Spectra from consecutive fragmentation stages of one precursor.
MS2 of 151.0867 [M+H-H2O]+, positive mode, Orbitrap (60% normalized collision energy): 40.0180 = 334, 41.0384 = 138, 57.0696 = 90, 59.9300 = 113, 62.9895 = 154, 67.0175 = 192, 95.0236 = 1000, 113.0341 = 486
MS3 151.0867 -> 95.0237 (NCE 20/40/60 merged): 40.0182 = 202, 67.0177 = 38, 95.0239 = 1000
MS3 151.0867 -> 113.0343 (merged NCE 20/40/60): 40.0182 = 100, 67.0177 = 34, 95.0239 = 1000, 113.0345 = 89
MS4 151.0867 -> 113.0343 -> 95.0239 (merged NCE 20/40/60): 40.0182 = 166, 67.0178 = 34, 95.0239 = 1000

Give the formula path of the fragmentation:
C8H11N2O+ -(C4H8)-> C4H3N2O+
FORMULA: C8H12N2O2
SMILES: CCC(C)n1ccc(C(=O)O)n1
